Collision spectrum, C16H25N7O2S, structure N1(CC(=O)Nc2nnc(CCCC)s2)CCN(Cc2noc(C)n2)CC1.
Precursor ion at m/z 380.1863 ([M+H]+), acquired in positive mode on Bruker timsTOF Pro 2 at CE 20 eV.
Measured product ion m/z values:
195.124 : 999 (C9H15N4O+) / 380.187 : 763 (C16H26N7O2S+) / 296.154 : 194 (C13H22N5OS+) / 111.092 : 79 (C6H11N2+) / 223.119 : 37 (C10H15N4O2+) / 98.084 : 26 (C5H10N2+)
CCS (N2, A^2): 201.9
